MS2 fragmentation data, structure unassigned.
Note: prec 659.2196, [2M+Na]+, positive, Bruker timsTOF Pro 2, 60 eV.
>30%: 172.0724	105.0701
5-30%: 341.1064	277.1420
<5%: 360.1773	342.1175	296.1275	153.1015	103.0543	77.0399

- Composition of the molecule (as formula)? C15H18N4O2S
- Give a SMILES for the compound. Cc1cccc(CS(=O)(=O)Nc2nn(C(C)C)cc2C#N)c1
